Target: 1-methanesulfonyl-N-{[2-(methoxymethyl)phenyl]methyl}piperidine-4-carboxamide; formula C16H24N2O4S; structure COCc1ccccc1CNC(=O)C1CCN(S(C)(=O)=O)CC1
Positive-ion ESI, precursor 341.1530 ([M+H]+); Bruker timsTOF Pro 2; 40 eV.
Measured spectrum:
77.039 | 3; 82.065 | 12; 83.073 | 7; 84.081 | 74; 91.055 | 6; 93.070 | 14; 105.070 | 27; 108.012 | 30; 118.065 | 4; 120.081 | 100; 121.065 | 3; 160.044 | 2; 162.059 | 98; 164.055 | 6; 174.092 | 3; 190.054 | 3
Collision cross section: 173.3
